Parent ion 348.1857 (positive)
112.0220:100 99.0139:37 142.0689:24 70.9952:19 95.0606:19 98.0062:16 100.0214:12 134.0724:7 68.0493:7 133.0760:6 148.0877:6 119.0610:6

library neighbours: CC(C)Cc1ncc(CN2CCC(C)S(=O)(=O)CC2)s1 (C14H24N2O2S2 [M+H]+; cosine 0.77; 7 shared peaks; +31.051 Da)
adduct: [M+H]+
candidate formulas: C17H25N5OS (+1.3 ppm), C14H26FN5O2S (-2.0 ppm), C14H23F6N3 (-3.4 ppm); 36 CHNOPSFCl formulas within 10 ppm
formula: C17H25N5OS
groups: lactam; secondary amine; pyrazole; thiazole
smiles: CC(C)Cc1ncc(CNC2CCC(=O)NC2c2cnn(C)c2)s1
instrument: Bruker timsTOF Pro 2
collision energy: 60 eV
ccs: 186.0
